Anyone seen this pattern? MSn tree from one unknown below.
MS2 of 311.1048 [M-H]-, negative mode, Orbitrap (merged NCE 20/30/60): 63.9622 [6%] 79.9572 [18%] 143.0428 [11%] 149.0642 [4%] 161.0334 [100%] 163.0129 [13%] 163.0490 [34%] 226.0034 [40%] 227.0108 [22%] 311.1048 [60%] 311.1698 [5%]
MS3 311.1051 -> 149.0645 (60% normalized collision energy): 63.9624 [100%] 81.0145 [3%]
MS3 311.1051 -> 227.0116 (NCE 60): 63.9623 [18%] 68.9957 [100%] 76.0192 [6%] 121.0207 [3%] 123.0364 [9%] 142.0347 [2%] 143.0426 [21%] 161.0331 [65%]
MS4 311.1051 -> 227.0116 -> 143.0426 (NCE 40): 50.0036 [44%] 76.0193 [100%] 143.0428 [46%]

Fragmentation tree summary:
C12H18F3N2O2S- -(C6H5F3N2)-> C6H13O2S-
C12H18F3N2O2S- -(C6H12)-> C6H6F3N2O2S- -(FHO2S)-> C6H5F2N2-
Question: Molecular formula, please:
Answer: C12H19F3N2O2S
Question: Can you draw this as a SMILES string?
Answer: CC(C)C(C)(C)S(=O)(=O)Cc1cc(C(F)(F)F)nn1C
